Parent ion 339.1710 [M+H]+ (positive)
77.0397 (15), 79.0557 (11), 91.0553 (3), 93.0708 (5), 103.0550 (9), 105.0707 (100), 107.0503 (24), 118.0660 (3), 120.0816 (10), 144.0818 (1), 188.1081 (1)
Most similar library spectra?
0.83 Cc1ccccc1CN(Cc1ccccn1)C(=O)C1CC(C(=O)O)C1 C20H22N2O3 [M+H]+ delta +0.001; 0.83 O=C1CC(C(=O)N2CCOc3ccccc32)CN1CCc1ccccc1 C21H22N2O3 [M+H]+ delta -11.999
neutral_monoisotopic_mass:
338.1630
Formulas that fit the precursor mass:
C13H28ClN4O2P (-0.3 ppm), C17H23FN2O4 (-1.4 ppm), C20H22N2O3 (+2.0 ppm), C10H20F2N8O3 (+3.2 ppm), C10H20F6N6 (-4.9 ppm); 46 CHNOPSFCl formulas within 10 ppm
Molecular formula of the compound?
C20H22N2O3
Fragment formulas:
107.0503 C7H7O+; 105.0707 C8H9+; 77.0397 C6H5+
Neutral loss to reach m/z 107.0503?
C13H16N2O2
Exam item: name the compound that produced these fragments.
2-(2-hydroxyphenyl)-N-({2-[(2-oxopyrrolidin-1-yl)methyl]phenyl}methyl)acetamide
Assigned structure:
O=C(Cc1ccccc1O)NCc1ccccc1CN1CCCC1=O
Instrument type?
Bruker timsTOF Pro 2
Which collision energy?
60 eV
CCS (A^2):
179.4
